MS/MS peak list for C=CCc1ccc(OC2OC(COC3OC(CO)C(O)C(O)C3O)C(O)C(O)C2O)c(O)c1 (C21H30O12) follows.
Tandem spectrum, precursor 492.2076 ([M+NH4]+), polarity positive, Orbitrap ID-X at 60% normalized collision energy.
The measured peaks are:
major [>30%]: 85.0281 | moderate [5-30%]: 57.0333 61.0282 69.0332 81.0332 97.0282 109.0281 123.0438 127.0387 151.0752 | minor [<5%]: 53.0384 55.0177 73.0281 87.0437 99.0439 105.0696
